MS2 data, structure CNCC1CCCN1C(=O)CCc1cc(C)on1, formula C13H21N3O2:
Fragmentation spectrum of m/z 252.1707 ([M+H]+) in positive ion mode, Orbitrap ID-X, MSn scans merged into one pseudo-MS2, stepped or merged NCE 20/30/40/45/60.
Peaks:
mz 43.018 | I 5.9 | ion C2H3O+
mz 55.018 | I 7.1 | ion C3H3O+
mz 55.054 | I 2.8 | ion C4H7+
mz 68.049 | I 3.6 | ion C4H6N+
mz 82.065 | I 2.3 | ion C5H8N+
mz 84.081 | I 28.1 | ion C5H10N+
mz 96.044 | I 2.3 | ion C5H6NO+
mz 110.060 | I 3.8 | ion C6H8NO+
mz 122.060 | I 2.6 | ion C7H8NO+
mz 136.087 | I 7.1
mz 138.055 | I 8.3 | ion C7H8NO2+
mz 138.091 | I 30.1 | ion C8H12NO+
mz 221.128 | I 100.0 | ion C12H17N2O2+
mz 252.171 | I 23.7 | ion C13H22N3O2+
